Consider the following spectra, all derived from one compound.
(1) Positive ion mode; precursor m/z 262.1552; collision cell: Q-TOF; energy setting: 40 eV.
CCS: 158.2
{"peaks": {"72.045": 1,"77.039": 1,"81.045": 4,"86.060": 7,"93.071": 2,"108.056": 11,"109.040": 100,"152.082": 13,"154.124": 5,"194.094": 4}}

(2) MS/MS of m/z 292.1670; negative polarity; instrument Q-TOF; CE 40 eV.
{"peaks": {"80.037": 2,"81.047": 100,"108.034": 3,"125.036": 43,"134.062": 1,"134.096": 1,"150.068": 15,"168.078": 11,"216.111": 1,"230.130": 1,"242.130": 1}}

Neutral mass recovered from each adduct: 293.1741 from 262.1552 as [M+H-CH3OH]+, 293.1743 from 292.1670 as [M-H]-.
- What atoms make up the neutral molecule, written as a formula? C15H23N3O3
- Determine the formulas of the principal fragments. from the [M-H]- precursor, 168.078 C7H10N3O2-, 150.068 C7H8N3O-, 81.047 C4H5N2-
- Inferred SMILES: COC1CCCC1C1COCCN1C(=O)c1c[nH]c(C)n1
- Putative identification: 3-(2-methoxycyclopentyl)-4-(2-methyl-1H-imidazole-4-carbonyl)morpholine
